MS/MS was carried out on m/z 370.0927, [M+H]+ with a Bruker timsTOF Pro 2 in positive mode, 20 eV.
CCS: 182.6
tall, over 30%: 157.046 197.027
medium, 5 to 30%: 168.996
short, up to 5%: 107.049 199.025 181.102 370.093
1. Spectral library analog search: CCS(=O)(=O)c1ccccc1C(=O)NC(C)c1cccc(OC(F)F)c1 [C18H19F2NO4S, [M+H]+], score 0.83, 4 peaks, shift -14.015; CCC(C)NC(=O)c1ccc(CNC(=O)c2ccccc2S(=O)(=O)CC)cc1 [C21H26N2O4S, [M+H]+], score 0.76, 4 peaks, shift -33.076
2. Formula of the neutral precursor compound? C17H17F2NO4S
3. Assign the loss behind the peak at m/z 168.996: C10H13F2NO
4. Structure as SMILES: CCS(=O)(=O)c1ccccc1C(=O)NCc1ccc(OC(F)F)cc1
5. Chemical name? N-{[4-(difluoromethoxy)phenyl]methyl}-2-(ethanesulfonyl)benzamide
